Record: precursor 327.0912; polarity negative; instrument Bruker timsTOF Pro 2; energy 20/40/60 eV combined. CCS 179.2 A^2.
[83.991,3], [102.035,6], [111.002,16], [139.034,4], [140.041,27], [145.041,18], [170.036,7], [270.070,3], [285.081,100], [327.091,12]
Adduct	[M-H]-
Neutral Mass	328.0994
Formula	C16H16N4O2S
Fragments	285.081 C14H13N4OS-; 145.041 C8H5N2O-; 140.041 C6H8N2S-
Smiles	CCCc1cnc(NC(=O)c2ccccc2-c2nnc(C)o2)s1
